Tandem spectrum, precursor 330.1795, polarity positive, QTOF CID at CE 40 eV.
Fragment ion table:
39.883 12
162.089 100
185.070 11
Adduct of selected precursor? [M+Na]+
Which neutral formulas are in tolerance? C13H26FN3O4 (-1.5 ppm), C16H25N3O3 (+2.2 ppm), C10H26N7O2P (+5.6 ppm), C13H29N3O3S (-8.7 ppm), C11H23F2N7O (-9.6 ppm); 14 CHNOPSFCl formulas within 10 ppm
Based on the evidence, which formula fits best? C16H25N3O3
MS2 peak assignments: 185.070 C11H9N2O+, 162.089 C8H13NNaO+
Degree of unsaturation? 6
Give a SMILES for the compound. CC(C)(C)n1cc(C(=O)N2CCCCC2CCC(=O)O)cn1
